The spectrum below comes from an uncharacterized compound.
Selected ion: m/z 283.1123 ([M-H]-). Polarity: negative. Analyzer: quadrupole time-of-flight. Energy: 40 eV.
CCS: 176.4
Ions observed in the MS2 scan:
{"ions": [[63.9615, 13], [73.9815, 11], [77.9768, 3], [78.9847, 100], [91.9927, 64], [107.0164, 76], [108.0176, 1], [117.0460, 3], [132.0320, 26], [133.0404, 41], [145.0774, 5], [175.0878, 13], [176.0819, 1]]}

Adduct [M-H]- -> M = 283.1123 + 1.0073 = 284.1196 Da
Considering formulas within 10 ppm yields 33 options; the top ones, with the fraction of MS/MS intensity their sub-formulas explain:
C13H20N2O3S +0.4 ppm, 99%
C10H21FN2O4S -3.6 ppm, 83%
C13H17FN2O4 +8.2 ppm, 92%
With C13H20N2O3S, the peak at m/z 63.9615 becomes O2S-; with C13H17FN2O4 it stays unassigned.
Formula C13H20N2O3S matches the most product ion signal (+0.4 ppm, 5 rings plus double bonds).
Can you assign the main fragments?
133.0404 C7H5N2O-, loss of C6H14O2S
132.0320 C7H4N2O-, loss of C6H15O2S
107.0164 C3H7O2S-, loss of C10H12N2O
91.9927 C2H4O2S-, loss of C11H15N2O
78.9847 CH3O2S-, loss of C12H16N2O
Substructure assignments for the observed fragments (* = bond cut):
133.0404 *Nc1ccccc1NC(*)=O
132.0320 *Nc1ccccc1NC(*)=O
107.0164 *C(C)S(C)(=O)=O
78.9847 *S(C)(=O)=O
It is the C13H20N2O3S compound drawn as CCCNc1ccccc1NC(=O)C(C)S(C)(=O)=O.
